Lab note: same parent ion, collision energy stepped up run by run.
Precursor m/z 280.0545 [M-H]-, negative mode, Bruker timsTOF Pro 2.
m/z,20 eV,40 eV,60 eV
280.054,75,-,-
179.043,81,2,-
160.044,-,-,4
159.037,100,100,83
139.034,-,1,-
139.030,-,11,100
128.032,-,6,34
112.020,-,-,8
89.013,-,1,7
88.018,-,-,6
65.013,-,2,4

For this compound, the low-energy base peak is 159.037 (C9H4FN2-) and the high-energy base peak is 139.030 (C9H3N2-).
1. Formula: C12H9F2N3O3
2. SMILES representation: O=C(O)CNC(=O)c1ccn(-c2c(F)cccc2F)n1
